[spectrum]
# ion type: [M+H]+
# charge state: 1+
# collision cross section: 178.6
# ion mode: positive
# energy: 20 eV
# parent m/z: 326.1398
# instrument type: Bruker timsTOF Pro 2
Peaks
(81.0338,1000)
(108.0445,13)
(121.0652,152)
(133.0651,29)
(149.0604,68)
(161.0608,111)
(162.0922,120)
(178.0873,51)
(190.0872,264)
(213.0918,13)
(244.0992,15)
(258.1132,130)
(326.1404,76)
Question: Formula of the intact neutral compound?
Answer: C19H19NO4
Question: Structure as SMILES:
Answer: Cc1ccc(OCC(=O)N(Cc2ccco2)Cc2ccco2)cc1
